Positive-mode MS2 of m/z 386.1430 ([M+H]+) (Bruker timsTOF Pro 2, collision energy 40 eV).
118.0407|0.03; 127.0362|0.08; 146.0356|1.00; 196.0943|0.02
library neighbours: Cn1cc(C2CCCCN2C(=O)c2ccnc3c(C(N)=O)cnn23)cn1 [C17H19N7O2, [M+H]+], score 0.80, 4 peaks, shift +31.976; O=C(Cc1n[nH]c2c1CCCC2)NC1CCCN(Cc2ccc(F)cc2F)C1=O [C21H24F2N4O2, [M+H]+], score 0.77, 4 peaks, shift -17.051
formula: C19H17F2N5O2
smiles: O=C(NC1CCCN(Cc2ccc(F)cc2F)C1=O)c1cnn2cccnc12
